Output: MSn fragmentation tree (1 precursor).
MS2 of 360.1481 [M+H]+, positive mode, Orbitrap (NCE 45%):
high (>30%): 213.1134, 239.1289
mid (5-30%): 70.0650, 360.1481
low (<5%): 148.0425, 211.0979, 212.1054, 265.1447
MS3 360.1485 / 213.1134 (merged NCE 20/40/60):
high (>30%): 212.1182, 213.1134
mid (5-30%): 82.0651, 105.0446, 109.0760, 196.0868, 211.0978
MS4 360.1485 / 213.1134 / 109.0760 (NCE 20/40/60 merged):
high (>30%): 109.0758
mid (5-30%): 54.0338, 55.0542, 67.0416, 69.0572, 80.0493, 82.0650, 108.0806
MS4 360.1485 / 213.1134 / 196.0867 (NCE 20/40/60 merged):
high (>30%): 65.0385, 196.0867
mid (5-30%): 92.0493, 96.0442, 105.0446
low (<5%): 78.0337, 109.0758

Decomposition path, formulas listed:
C17H22N5O2S+, minus C5H9NO2S gives C12H13N4+, minus H3N gives C12H10N3+
Q: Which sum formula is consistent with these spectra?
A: C17H21N5O2S
Q: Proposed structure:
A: CS(=O)(=O)NC1CC(Nc2nc(-c3cccnc3)nc3c2CCC3)C1
